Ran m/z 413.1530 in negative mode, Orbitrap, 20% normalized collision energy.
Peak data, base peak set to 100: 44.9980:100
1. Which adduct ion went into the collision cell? [M+HCOO]-
2. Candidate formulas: C18H22F2N2O4 (+0.1 ppm), C13H26ClFN6OS (-3.6 ppm), C14H24N8S2 (-4.7 ppm); 44 CHNOPSFCl formulas within 5 ppm
3. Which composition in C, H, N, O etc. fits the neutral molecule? C18H22F2N2O4
4. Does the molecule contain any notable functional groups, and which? amide, methoxy, benzene ring, piperidine
5. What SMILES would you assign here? COc1ccc(C(=O)N2CCC(NC(=O)C3CC3)CC2)cc1OC(F)F
